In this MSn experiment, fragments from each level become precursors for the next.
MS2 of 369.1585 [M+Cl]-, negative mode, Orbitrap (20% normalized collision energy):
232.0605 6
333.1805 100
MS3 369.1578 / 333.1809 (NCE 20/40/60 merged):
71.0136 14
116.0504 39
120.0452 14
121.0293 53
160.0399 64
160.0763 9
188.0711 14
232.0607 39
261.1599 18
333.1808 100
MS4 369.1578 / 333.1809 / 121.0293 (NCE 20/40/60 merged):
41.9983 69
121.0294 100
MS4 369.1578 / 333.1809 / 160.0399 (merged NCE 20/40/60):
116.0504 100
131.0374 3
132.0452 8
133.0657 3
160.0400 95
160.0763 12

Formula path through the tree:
C18H26ClN2O4-, minus ClH gives C18H25N2O4-, minus C9H19NO2 gives C9H6NO2-
What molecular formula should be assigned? C18H26N2O4. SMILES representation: C(CC(=O)O)C(NC(=O)c1ccccc1)C(=O)N(CCC)CCC. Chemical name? proglumide.
